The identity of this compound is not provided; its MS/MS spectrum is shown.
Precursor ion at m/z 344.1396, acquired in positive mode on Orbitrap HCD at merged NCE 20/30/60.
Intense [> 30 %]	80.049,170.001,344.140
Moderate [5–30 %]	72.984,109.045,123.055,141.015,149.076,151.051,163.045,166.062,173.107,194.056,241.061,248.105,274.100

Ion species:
[M+H]+
Suggest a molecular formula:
C18H18FN3O3
Structure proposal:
O=C(C(c1ccc(F)cc1)C1CC1)N1CCc2c([nH]c(=O)[nH]c2=O)C1
